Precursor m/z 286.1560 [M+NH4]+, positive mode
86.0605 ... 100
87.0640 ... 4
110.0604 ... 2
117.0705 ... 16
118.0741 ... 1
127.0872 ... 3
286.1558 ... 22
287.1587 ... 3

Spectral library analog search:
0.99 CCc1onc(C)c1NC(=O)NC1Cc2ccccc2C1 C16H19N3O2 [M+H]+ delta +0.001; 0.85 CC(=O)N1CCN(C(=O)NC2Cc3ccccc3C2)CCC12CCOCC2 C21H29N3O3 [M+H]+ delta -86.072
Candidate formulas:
C10H22Cl2N4 (+0.1 ppm), C13H17FN2O3 (-0.5 ppm), C8H21ClN6S (-5.7 ppm); 20 CHNOPSFCl formulas within 10 ppm
Composition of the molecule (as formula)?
C13H17FN2O3
Fragment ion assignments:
86.0605 C4H8NO+
Give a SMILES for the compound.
COc1cc(F)c(C(=O)N2CCC(N)C2)cc1OC
Which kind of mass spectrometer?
Bruker timsTOF Pro 2
Collision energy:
20 eV
